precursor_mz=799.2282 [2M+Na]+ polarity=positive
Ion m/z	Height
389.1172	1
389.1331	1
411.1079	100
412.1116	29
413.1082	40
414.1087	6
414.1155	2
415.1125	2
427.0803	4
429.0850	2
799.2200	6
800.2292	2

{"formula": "C20H21ClN2O4", "fragments": "411.1079 C20H21ClN2NaO4+", "rdbe": "11", "instrument": "Bruker timsTOF Pro 2", "collision_energy": "20 eV", "ccs": "276.4"}
